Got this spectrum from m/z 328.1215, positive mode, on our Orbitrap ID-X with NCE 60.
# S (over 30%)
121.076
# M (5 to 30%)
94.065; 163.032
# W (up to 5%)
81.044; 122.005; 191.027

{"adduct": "[M+H]+", "neutral_mass": "327.1154", "formula": "C16H17N5OS", "fragments": "191.027 C9H7N2OS+; 163.032 C8H7N2S+; 121.076 C7H9N2+; 94.065 C6H8N+; 81.044 C4H5N2+", "smiles": "Cc1nc(-n2cccc2)sc1C(=O)NC1CCn2nccc2C1"}
